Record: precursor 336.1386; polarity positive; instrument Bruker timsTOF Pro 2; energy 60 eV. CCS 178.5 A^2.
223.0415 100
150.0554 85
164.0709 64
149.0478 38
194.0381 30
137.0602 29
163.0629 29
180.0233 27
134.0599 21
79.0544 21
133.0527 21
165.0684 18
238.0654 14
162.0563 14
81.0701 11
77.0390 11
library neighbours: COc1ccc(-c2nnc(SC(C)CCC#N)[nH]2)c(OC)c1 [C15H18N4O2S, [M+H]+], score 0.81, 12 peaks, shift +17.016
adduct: [M+H]+
neutral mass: 335.1304
formula: C16H21N3O3S
fragments: 194.0381 C8H8N3OS+; 137.0602 C8H9O2+; 79.0544 C6H7+
groups: methoxy, thioether, benzene ring
smiles: COc1ccc(-c2nnc(SCC3CCCCO3)[nH]2)c(OC)c1
